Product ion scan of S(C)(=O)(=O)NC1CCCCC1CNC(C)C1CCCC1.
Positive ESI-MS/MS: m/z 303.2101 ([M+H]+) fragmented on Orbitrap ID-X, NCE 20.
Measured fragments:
strong (>30%): 303.210 [C15H31N2O2S+]
medium (5-30%): 207.116 [C8H19N2O2S+]
weak (<5%): 112.112 [C7H14N+] 97.101 [C7H13+]
